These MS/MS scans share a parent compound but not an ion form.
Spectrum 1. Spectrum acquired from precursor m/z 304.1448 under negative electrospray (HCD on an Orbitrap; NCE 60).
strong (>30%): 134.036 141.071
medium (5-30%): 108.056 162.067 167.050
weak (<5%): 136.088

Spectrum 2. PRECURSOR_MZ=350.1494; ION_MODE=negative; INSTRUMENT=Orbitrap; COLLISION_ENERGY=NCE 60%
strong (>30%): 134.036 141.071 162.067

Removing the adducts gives 305.1521 from 304.1448 as [M-H]-; 305.1512 from 350.1494 as [M+HCOO]-.
FORMULA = C19H19N3O
FRAGMENTS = from the [M+HCOO]- precursor, 162.067 C8H8N3O-, 141.071 C11H9-, 134.036 C6H4N3O-
SMILES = O=C(Cc1ccc2ccccc2c1)Nc1cc(C2CCC2)[nH]n1
NAME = CDK5 inhibitor 20-223
